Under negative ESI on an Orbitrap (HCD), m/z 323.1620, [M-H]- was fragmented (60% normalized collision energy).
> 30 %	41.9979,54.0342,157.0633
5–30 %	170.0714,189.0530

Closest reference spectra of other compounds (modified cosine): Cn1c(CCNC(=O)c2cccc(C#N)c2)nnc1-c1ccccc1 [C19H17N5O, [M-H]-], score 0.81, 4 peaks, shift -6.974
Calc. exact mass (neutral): 324.1699
Empirical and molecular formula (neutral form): C17H20N6O
Marker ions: 41.9979 = cyanate
Identify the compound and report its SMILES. Cc1cc(C(=O)NCCc2nnc(-c3ccccc3)n2C)n(C)n1
